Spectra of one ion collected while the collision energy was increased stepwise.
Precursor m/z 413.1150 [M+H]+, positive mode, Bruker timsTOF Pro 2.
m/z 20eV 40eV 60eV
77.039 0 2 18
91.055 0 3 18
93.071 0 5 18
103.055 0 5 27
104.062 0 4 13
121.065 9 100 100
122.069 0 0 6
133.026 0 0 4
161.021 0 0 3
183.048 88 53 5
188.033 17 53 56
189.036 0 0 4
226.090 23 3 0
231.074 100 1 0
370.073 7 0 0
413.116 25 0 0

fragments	231.074 C10H10F3N2O+; 226.090 C11H16NO2S+; 188.033 C8H5F3NO+; 183.048 C9H11O2S+; 104.062 C8H8+; 91.055 C7H7+
formula	C19H19F3N2O3S
smiles	CS(=O)(=O)c1ccc(C(C)N(C)Cc2nc3cc(C(F)(F)F)ccc3o2)cc1
